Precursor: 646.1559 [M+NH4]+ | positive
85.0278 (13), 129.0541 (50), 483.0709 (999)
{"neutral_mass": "628.1217", "candidate_formulas": "C33H24O13 (+0.6 ppm), C35H19ClF2N6O2 (-0.8 ppm), C26H22ClFN8O8 (-2.0 ppm), C14H31Cl2F4N10O5PS (-4.7 ppm); 596 CHNOPSFCl formulas within 5 ppm", "formula": "C33H24O13", "precursor_ion": "C33H28NO13+", "fragments": "483.0709 C27H15O9+; 129.0541 C6H9O3+", "smiles": "c1c(Oc2cc3ccc(O)c(-c4c(OC5OC(C)C(O)C(O)C5O)ccc5ccc(=O)oc45)c3oc2=O)ccc2ccc(=O)oc12", "name": "Edgeworoside A", "reported_from": "Edgeworthia chrysantha", "instrument": "Orbitrap ID-X", "collision_energy": "15% (normalized)"}
